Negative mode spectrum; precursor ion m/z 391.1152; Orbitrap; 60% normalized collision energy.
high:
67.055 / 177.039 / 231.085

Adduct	[M+Cl]-
Formula	C16H19F3N4O2
Precursor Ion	C16H19ClF3N4O2-
Fragments	231.085 C9H10F3N4-; 177.039 C5H4F3N4-; 67.055 C5H7-
Rdbe	8
Class	Organic nitrogen compounds > Organonitrogen compounds > Amines
Groups	carboxylic acid; piperidine; pyrrolidine; pyrimidine; trifluoromethyl
Smiles	CC1CCN1c1nc(N2CC3C(CC(=O)O)C3C2)cc(C(F)(F)F)n1
Name	Ketohexokinase inhibitor 1
